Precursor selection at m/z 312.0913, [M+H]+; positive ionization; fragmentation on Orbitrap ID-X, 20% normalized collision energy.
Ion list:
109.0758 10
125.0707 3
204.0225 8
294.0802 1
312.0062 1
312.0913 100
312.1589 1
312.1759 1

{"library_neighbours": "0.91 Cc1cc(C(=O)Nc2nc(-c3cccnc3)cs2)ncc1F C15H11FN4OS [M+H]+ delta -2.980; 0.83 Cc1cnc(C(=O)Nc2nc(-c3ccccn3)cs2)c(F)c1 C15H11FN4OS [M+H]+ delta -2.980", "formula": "C15H13N5OS", "fragments": "204.0225 C9H6N3OS+; 109.0758 C6H9N2+", "smiles": "Cc1cc(C)nc(C(=O)Nc2nc(-c3ccccn3)cs2)n1"}
